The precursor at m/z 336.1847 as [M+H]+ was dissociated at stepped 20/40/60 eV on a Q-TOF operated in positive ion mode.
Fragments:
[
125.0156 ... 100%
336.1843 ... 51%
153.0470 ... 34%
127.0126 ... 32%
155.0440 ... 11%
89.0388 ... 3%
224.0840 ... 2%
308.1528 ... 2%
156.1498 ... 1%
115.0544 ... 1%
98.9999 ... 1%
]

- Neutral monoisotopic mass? 335.1764
- What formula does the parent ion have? C18H27ClN3O+
- Assign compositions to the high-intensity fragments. 153.0470 C9H10Cl+, 125.0156 C7H6Cl+
- What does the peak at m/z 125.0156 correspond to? C7H6Cl+
- How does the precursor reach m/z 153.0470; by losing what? C9H17N3O
- Structurally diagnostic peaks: 125.0156 = chlorobenzyl
- Empirical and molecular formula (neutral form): C18H26ClN3O
- What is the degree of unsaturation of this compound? 7
- Predicted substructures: amide, secondary amine, tertiary amine, benzene ring, piperazine, pyrrolidine, aryl chloride
- Annotated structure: CC(C)(C(=O)N1CCN(C2CCNC2)CC1)c1ccccc1Cl
